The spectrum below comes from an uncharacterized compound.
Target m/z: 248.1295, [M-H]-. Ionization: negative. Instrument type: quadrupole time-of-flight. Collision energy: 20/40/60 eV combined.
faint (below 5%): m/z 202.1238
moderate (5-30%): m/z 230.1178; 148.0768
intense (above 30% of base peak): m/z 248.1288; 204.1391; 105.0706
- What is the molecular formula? C14H19NO3
- Any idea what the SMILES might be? Cc1cccc(C)c1C(=O)NCC(C)CC(=O)O
